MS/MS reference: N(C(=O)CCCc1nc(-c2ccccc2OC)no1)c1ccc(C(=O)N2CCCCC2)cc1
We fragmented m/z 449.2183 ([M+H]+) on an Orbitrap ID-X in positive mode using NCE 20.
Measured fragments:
# mass/charge  Rel. Int.
203.0813  3
205.1338  4
216.0654  3
245.0921  21
301.1551  100
364.1291  72
382.1398  3
449.2185  37
